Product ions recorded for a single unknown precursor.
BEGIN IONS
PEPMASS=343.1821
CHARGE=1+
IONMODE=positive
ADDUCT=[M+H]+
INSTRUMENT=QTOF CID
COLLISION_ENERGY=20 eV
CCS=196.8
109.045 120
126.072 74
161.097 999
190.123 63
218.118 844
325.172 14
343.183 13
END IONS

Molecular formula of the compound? C20H23FN2O2
Elucidated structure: CC(C)(C)c1ccc(C(=O)NCC(=O)NCc2ccc(F)cc2)cc1
